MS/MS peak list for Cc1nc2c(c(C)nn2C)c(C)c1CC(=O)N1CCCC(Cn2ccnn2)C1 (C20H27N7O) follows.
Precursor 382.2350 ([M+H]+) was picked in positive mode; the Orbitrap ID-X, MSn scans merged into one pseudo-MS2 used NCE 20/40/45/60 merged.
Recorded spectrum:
+++ (over 30%) | 188.1181 [C11H14N3+]
++ (5 to 30%) | 91.0542 / 98.0963 [C6H12N+] / 189.1260 [C11H15N3+] / 216.1132 [C12H14N3O+] / 382.2345 [C20H28N7O+]
+ (up to 5%) | 130.0651 / 131.0603 [C8H7N2+] / 144.0807 / 145.0760 [C9H9N2+] / 161.1072 / 174.1026 [C10H12N3+]
